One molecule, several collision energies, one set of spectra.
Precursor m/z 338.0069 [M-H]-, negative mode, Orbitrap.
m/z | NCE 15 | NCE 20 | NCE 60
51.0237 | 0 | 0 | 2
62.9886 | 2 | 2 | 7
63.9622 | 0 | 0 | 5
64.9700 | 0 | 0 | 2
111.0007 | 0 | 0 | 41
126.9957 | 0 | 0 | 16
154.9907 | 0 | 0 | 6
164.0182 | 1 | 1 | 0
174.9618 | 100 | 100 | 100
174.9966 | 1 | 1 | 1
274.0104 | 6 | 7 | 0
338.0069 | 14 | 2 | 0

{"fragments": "111.0007 C6H4Cl-", "formula": "C12H12ClF2NO4S", "smiles": "O=C(O)C1CCN(S(=O)(=O)c2cccc(Cl)c2)CC1(F)F"}
